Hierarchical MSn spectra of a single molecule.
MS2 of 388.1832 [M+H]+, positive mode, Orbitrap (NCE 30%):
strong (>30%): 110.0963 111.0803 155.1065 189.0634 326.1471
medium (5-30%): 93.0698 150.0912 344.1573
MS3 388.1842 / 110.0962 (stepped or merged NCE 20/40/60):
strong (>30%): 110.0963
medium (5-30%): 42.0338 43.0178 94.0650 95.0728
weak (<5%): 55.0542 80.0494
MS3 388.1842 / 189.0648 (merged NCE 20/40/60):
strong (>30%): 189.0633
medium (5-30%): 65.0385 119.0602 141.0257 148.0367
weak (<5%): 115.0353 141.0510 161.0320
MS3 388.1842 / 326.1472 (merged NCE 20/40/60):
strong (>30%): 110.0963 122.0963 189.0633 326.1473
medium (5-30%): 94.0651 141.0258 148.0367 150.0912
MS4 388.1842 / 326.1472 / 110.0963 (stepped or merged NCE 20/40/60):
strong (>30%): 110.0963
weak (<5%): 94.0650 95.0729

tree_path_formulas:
C18H25F3N3O3+, minus C11H13F3N2O3 gives C7H12N+
C18H25F3N3O3+, minus C2H6O2 gives C16H19F3N3O+, minus C9H7F3N2O gives C7H12N+
1. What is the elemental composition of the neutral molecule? C18H24F3N3O3
2. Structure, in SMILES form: CC1(C2CCCN(C(=O)Cn3nc(C(F)(F)F)c4c3CCC4)C2)OCCO1
